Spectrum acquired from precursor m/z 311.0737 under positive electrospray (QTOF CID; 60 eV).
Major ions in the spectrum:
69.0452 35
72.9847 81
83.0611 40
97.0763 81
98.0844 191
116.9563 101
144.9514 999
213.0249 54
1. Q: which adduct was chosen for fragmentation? [M+H]+
2. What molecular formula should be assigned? C13H15ClN4OS
3. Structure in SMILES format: CN1CCN(C(=O)c2ccc(Cl)s2)CC1c1ncc[nH]1
